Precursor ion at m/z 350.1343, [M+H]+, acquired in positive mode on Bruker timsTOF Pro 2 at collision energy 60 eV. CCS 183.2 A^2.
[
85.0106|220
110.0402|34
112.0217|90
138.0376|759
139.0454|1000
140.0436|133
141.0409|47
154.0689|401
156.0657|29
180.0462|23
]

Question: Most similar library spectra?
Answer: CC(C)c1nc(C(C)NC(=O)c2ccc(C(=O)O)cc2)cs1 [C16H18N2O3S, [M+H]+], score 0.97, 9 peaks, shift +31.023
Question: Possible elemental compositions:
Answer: C12H23F4N3S2 (+0.2 ppm), C17H20FN3O2S (+2.9 ppm), C14H19ClF3N5 (-3.1 ppm), C11H25ClFN3O4S (+9.1 ppm); 75 CHNOPSFCl formulas within 10 ppm
Question: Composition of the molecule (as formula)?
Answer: C17H20FN3O2S
Question: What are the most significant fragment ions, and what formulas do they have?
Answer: 154.0689 C8H12NS+; 139.0454 C7H9NS+; 138.0376 C7H8NS+; 112.0217 C5H6NS+; 110.0402 C6H5FN+
Question: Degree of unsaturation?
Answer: 9
Question: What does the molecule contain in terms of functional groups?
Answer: amide; benzene ring; thiazole; aryl fluoride
Question: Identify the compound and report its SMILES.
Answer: CC(=O)Nc1ccc(F)c(C(=O)NC(C)c2csc(C(C)C)n2)c1
